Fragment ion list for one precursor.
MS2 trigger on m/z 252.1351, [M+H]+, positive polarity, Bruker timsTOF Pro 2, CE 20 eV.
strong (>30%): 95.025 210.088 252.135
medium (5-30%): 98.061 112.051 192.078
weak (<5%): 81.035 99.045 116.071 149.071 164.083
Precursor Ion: C12H18N3O3+
Fragments: 210.088 C9H12N3O3+; 192.078 C9H10N3O2+; 112.051 C4H6N3O+; 98.061 C5H8NO+; 95.025 C4H3N2O+
Neutral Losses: C3H6 (propene) to 210.088
Formula: C12H17N3O3
Smiles: CCCn1nccc1C(=O)NC1CC(C(=O)O)C1
